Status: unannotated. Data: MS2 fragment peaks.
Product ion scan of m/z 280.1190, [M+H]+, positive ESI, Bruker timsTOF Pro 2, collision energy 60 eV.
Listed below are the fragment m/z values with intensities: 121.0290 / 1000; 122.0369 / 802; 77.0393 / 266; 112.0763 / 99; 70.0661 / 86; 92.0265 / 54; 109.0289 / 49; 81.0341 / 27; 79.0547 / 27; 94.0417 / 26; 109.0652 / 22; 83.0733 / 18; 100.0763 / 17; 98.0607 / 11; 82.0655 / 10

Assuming [M+H]+, subtracting the adduct gives 280.1190 - 1.0073 = 279.1117 Da for the neutral.
At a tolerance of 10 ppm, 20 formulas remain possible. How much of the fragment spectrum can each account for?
C14H17NO5 +3.8 ppm, 97%
C12H14FN5O2 -5.1 ppm, 97%
C13H18N3O2P -7.0 ppm, 97%
C8H18N5O4P +7.5 ppm, 57%
C9H15F2N5O3 -9.2 ppm, 57%
Equal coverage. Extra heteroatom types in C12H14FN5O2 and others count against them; C14H17NO5 stands (+3.8 ppm, RDBE 7).
Formulas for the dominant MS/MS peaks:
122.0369 C7H6O2+, loss of C7H12NO3
121.0290 C7H5O2+, loss of C7H13NO3
112.0763 C6H10NO+, loss of C8H8O4
109.0289 C6H5O2+, loss of C8H13NO3
92.0265 C6H4O+, loss of C8H14NO4
77.0393 C6H5+, loss of C8H13NO5; phenyl
70.0661 C4H8N+, loss of C10H10O5; pyrrolinium (proline/pyrrolidine immonium)
Assign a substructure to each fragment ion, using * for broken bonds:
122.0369 *Oc1ccccc1OC
121.0290 *Oc1ccccc1OC
112.0763 *CC(=O)N1CCCC1*
109.0289 *Oc1ccccc1O*
The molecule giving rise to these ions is COc1ccccc1OCC(=O)N1CCCC1C(=O)O (C14H17NO5).
